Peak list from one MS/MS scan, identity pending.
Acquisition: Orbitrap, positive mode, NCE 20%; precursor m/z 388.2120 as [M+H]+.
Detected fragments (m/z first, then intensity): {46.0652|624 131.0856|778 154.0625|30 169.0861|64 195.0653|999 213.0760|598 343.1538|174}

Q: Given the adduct [M+H]+, what is the neutral mass? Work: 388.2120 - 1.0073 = 387.2047 Da.
Q: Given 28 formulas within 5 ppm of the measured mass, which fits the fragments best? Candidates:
C22H29NO5 +0.4 ppm, 100%
C20H31F2NO2S +0.9 ppm, 100%
C19H30FNO6 -2.6 ppm, 95%
C17H30ClN5O3 +2.6 ppm, 82%
C16H30N5O4P +3.1 ppm, 82%
Tied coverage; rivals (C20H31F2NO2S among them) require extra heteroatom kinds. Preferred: C22H29NO5, +0.4 ppm, RDBE 9.
How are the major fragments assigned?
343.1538 C20H23O5+, loss of dimethylamine or ethylamine (C2H7N)
213.0760 C10H13O5+, loss of C12H17N
195.0653 C10H11O4+, loss of C12H19NO
169.0861 C9H13O3+, loss of C13H17NO2
131.0856 C10H11+, loss of C12H19NO5
46.0652 C2H8N+, loss of C20H22O5
Conclusion: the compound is COc1cc(C(=O)OCC(CC)(c2ccccc2)N(C)C)cc(OC)c1OC, formula C22H29NO5.
